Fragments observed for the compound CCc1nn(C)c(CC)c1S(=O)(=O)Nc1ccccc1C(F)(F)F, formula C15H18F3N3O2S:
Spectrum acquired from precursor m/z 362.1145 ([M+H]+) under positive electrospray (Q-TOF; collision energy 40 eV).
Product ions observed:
productMz=70.0655 | rel=2.4; productMz=109.0760 | rel=3.0 | assignment=C6H9N2+; productMz=122.0838 | rel=2.5 | assignment=C7H10N2+; productMz=123.0919 | rel=7.9 | assignment=C7H11N2+; productMz=137.1076 | rel=100.0 | assignment=C8H13N2+; productMz=161.0446 | rel=3.3; productMz=201.0694 | rel=5.1 | assignment=C8H13N2O2S+; productMz=342.1081 | rel=3.5 | assignment=C15H18F2N3O2S+
Collision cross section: 170.7
